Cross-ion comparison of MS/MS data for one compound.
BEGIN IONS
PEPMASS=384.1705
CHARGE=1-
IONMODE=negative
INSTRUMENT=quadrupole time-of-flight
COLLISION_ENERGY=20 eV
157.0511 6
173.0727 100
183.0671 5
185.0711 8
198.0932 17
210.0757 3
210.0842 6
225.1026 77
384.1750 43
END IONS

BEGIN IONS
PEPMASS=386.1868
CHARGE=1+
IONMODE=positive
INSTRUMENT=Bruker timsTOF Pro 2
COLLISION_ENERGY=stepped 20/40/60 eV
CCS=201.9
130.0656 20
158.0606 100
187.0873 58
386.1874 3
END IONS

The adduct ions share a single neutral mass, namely 385.1778 from 384.1705 as [M-H]-, 385.1795 from 386.1868 as [M+H]+.
What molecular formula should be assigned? C24H23N3O2. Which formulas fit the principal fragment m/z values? from the [M-H]- precursor, 225.1026 C14H13N2O-; 198.0932 C13H12NO-; 185.0711 C11H9N2O-; 173.0727 C10H9N2O-; 157.0511 C10H7NO-. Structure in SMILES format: [nH]1cc(C2=CCN(Cc3cc4ccccc4[nH]c3=O)CC2)c2cc(OC)ccc12. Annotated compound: 3-{[4-(5-methoxy-1H-indol-3-yl)-1,2,3,6-tetrahydropyridin-1-yl]methyl}-1,2-dihydroquinolin-2-one.
